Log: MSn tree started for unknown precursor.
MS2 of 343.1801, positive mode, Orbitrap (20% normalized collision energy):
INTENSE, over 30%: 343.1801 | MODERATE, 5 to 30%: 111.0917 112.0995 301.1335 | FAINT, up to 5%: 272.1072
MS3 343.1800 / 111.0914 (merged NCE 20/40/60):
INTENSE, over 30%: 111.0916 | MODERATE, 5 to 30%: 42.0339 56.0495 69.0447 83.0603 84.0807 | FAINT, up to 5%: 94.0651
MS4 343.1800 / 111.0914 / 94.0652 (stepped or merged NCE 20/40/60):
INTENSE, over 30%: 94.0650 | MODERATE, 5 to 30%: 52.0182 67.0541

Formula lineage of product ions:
C15H27N4O3S+, minus C9H16N2O3S gives C6H11N2+, minus H3N gives C6H8N+
{"adduct": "[M+H]+", "formula": "C15H26N4O3S", "smiles": "COCCn1cc(S(=O)(=O)N2CC(N3CCCC3)CC2C)cn1"}
